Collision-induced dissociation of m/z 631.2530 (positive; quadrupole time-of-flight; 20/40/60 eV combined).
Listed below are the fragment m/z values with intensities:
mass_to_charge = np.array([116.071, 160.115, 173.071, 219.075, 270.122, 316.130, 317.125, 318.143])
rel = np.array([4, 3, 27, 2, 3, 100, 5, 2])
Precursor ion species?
[2M+H]+
Calculate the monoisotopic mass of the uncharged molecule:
315.1219
Top-ranked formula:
C16H17N3O4
Give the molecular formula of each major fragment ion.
316.130 C16H18N3O4+; 173.071 C10H9N2O+; 116.071 C5H10NO2+
Enter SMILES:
Cn1nc(CC(=O)N2CCCC2C(=O)O)c2ccccc2c1=O
Compound:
(2R)-1-[2-(3-methyl-4-oxo-3,4-dihydrophthalazin-1-yl)acetyl]pyrrolidine-2-carboxylic acid
